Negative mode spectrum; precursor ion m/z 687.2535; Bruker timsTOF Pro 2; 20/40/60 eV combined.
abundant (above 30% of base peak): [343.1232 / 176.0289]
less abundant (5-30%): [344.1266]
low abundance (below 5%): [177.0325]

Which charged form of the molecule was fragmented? [2M-H]-
What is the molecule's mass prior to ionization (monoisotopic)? 344.1307
Which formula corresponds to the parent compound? C17H20N4O2S
Common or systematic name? 3-[1-(oxan-2-yl)cyclopropyl]-1-(5-phenyl-1,3,4-thiadiazol-2-yl)urea
Deduced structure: O=C(Nc1nnc(-c2ccccc2)s1)NC1(C2CCCCO2)CC1
